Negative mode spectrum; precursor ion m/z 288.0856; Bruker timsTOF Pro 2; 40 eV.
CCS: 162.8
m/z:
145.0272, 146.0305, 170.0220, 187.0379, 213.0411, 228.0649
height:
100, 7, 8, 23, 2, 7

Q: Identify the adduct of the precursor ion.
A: [M-H]-
Q: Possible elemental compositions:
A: C13H14F3NO3 (+1.0 ppm), C19H15NS (+1.2 ppm), C8H15ClF3N5O (+4.0 ppm), C19H12FNO (+8.9 ppm), C8H15N7O3S (-9.8 ppm); 37 CHNOPSFCl formulas within 10 ppm
Q: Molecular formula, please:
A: C13H14F3NO3
Q: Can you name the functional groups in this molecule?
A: ester; amide; methoxy; benzene ring; trifluoromethyl
Q: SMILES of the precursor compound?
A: COC(=O)C(C)(C)NC(=O)c1ccc(C(F)(F)F)cc1
